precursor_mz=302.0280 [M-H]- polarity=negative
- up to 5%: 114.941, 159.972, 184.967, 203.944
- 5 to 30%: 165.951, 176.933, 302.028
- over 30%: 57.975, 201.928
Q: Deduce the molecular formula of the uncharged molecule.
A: C12H15Cl2N3S
Q: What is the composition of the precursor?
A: C12H14Cl2N3S-
Q: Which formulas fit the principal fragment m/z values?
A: 201.928 C7H2Cl2NS-; 165.951 C7HClNS-; 57.975 CNS-
Q: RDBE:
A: 6
Q: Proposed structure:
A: CN1CCN(C(=S)Nc2ccc(Cl)c(Cl)c2)CC1
Q: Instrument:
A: Orbitrap ID-X
Q: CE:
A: NCE 60%
